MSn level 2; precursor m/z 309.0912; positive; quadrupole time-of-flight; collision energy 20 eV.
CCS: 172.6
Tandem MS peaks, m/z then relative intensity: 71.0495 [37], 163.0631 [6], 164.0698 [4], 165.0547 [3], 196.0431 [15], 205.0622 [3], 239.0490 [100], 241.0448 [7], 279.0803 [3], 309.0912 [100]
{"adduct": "[M+H]+", "fragments": "279.0803 C13H15N2O3S+, 241.0448 C13H9N2OS+, 239.0490 C10H11N2O3S+, 205.0622 C10H9N2O3+, 71.0495 C4H7O+", "neutral_losses": "CH2O (formaldehyde) to 279.0803", "formula": "C14H16N2O4S", "smiles": "COc1ccc(-c2nnc(SC3CCOC3)o2)cc1OC"}
